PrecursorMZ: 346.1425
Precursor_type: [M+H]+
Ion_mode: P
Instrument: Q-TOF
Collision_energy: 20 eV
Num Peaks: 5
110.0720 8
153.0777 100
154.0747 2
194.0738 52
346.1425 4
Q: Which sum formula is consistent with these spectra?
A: C17H20ClN5O
Q: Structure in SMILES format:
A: CCn1ncnc1CNC(=O)N1CC=C(c2cccc(Cl)c2)CC1
Q: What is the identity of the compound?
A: 4-(3-chlorophenyl)-N-[(1-ethyl-1H-1,2,4-triazol-5-yl)methyl]-1,2,3,6-tetrahydropyridine-1-carboxamide
